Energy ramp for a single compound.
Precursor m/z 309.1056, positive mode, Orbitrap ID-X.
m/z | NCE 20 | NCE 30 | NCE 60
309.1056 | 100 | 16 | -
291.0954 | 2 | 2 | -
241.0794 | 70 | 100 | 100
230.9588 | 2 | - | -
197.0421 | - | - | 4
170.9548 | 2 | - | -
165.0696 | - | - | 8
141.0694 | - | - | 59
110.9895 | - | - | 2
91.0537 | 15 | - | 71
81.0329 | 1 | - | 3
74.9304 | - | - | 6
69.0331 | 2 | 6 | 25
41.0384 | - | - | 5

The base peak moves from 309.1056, C18H17N2OS+, at the lowest energy to 241.0794, C14H13N2S+, at the highest.
adduct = [M+H]+
formula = C18H16N2OS
smiles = O=C(Nc1ncc(Cc2cccc3ccccc23)s1)C1CC1
